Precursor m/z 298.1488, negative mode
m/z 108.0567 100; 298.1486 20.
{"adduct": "[M-H]-", "formula": "C13H19F2N5O", "fragments": "108.0567 C5H6N3-", "smiles": "C1CCC(CNC(=O)Nc2ccnnc2C)N1CC(F)F", "name": "3-{[1-(2,2-difluoroethyl)pyrrolidin-2-yl]methyl}-1-(3-methylpyridazin-4-yl)urea", "instrument": "Bruker timsTOF Pro 2", "collision_energy": "20 eV", "ccs": "172.1"}
